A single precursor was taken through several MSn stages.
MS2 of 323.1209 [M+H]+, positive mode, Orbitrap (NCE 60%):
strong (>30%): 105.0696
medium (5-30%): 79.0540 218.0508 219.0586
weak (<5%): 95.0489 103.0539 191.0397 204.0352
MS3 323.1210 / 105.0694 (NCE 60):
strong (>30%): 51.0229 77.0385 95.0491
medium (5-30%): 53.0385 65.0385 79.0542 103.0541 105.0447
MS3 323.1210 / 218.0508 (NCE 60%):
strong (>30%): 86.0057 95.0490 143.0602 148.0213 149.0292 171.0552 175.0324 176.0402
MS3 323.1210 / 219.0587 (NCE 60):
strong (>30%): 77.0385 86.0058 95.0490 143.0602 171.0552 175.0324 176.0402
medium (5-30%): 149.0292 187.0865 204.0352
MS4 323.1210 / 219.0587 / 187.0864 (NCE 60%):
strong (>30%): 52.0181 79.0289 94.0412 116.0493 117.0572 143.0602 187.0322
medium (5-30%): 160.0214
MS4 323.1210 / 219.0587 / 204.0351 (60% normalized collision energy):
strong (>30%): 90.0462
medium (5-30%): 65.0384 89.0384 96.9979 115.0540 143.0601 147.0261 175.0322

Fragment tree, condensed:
C19H19N2OS+, minus C11H10N2OS gives C8H9+
C19H19N2OS+, minus C8H9 gives C11H10N2OS+
C19H19N2OS+, minus C8H8 gives C11H11N2OS+, minus S gives C11H11N2O+
C19H19N2OS+, minus C8H8 gives C11H11N2OS+, minus CH3 gives C10H8N2OS+
Q: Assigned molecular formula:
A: C19H18N2OS
Q: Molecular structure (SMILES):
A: COc1ccc(-c2ccc(SCc3ccccc3C)nn2)cc1
